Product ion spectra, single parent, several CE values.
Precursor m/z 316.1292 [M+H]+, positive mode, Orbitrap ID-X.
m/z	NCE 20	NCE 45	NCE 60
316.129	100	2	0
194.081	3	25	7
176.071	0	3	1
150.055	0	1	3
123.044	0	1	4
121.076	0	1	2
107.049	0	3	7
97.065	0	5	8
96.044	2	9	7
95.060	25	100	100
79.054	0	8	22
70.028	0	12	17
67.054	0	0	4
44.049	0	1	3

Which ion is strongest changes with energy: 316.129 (C16H18N3O4+) at the low end, 95.060 (C5H7N2+) at the high end.
1. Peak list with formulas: 194.081 C10H12NO3+; 95.060 C5H7N2+; 79.054 C6H7+; 70.028 C3H4NO+
2. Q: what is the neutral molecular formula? C16H17N3O4
3. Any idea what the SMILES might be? CC(C(=O)Nc1ccncc1)N1C(=O)C2C3CCC(O3)C2C1=O
